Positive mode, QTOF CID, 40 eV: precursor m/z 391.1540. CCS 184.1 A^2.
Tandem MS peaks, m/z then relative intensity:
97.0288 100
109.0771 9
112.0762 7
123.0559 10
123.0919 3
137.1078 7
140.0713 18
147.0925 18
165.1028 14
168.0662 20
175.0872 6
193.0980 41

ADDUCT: [M+H]+
NEUTRAL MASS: 390.1459
FORMULA: C19H23ClN4O3
RDBE: 10
SMILES: Cc1c(C2OCCC2C(=O)N(C)CC(=O)Nc2cccc(Cl)c2)cnn1C
